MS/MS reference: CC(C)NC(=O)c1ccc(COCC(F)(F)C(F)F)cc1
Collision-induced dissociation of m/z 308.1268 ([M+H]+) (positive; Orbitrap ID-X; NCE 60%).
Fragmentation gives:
91.0537:1.00;89.0380:0.51;249.0532:0.44;105.0329:0.19;145.0265:0.18;
44.0128:0.13;65.0193:0.12;106.0646:0.12;248.0687:0.04;134.0595:0.04;
61.0079:0.04;63.0234:0.04;118.0407:0.04;117.0567:0.04;221.0581:0.03;
95.0486:0.03;79.0537:0.03;107.0485:0.03;266.0792:0.02;43.0540:0.02
